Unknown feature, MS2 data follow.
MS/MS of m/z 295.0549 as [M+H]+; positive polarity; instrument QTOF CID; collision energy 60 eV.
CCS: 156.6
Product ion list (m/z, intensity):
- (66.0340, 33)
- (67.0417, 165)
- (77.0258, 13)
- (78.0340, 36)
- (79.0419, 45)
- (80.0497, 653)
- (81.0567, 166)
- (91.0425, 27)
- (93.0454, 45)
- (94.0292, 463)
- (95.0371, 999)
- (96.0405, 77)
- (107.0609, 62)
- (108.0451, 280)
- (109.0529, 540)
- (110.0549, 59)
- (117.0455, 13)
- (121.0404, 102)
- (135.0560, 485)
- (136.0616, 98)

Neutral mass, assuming [M+H]+: 295.0549 - 1.0073 = 294.0476 Da.
Mass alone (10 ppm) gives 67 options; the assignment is C13H11FN2O3S, error +0.6 ppm, RDBE 9.
Consistent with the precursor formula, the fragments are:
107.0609 C6H7N2+, loss of C7H5FO3S
95.0371 C5H5NO+, loss of C8H7FNO2S
94.0292 C5H4NO+, loss of C8H8FNO2S
80.0497 C5H6N+, loss of C8H6FNO3S
67.0417 C4H5N+, loss of C9H7FNO3S
Here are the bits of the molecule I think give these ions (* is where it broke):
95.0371 *Oc1ncccc1*
94.0292 *Oc1ncccc1*
80.0497 *c1cccnc1*
Everything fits O1CCN(S(=O)(=O)c2ccccc2F)c2cccnc21, a C13H11FN2O3S molecule.
